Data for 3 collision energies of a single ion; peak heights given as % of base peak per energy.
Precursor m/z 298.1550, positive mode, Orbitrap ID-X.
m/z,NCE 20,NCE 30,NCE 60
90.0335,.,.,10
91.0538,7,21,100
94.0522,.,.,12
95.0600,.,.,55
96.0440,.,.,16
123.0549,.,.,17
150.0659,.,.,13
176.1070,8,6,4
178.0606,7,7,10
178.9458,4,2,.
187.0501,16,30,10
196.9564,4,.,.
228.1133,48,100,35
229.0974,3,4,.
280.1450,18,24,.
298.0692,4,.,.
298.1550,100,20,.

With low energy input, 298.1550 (C17H20N3O2+) is the prominent product ion; with high energy input, 91.0538 (C7H7+) is.
Name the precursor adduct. [M+H]+. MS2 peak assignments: 280.1450 C17H18N3O+, 228.1133 C13H14N3O+, 187.0501 C10H7N2O2+, 178.0606 C8H8N3O2+, 150.0659 C7H8N3O+, 123.0549 C6H7N2O+, 95.0600 C5H7N2+, 94.0522 C5H6N2+. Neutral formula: C17H19N3O2. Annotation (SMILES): O=C(Nc1cc(C(=O)NCc2ccccc2)ccn1)C(C)C.
